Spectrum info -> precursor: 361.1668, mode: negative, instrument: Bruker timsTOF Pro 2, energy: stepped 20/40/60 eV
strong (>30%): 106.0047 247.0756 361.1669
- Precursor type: [M-H]-
- Monoisotopic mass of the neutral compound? 362.1743
- Neutral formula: C21H22N4O2
- What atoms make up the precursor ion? C21H21N4O2-
- Single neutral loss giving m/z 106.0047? C17H21NO
- Substructures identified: tertiary amine; nitrile; benzene ring; morpholine
- Compound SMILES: N#Cc1nc(Cc2cccc3ccccc23)oc1NCCN1CCOCC1
